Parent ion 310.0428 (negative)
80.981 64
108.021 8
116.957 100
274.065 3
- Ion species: [M-H]-
- Anyone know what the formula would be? C13H14ClN3O2S
- Calculated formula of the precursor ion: C13H13ClN3O2S-
- What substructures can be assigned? amide, thiophene, pyrazole, aryl chloride
- Inferred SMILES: O=C(Nc1cnn(CC2CCCO2)c1)c1ccc(Cl)s1
- Instrument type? Bruker timsTOF Pro 2
- Energy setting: 40 eV
- CCS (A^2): 175.2
